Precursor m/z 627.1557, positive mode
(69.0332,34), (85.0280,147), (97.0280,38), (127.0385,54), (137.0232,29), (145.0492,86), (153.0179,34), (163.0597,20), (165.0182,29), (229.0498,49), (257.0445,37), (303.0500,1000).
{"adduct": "[M+H]+", "candidate_formulas": "C27H30O17 (+0.2 ppm), C41H20F6 (+2.4 ppm), C30H24Cl2N10O2 (+3.8 ppm), C26H32Cl2F4N4O3S (-3.8 ppm), C25H29ClFN6O8P (+4.3 ppm); 561 CHNOPSFCl formulas within 5 ppm", "formula": "C27H30O17", "precursor_ion": "C27H31O17+", "class": "Flavonoid glycosides", "smiles": "O=c1c(OC2OC(CO)C(OC3OC(CO)C(O)C(O)C3O)C(O)C2O)c(-c2ccc(O)c(O)c2)oc2cc(O)cc(O)c12", "instrument": "Orbitrap ID-X", "collision_energy": "merged NCE 15/20/30/60"}
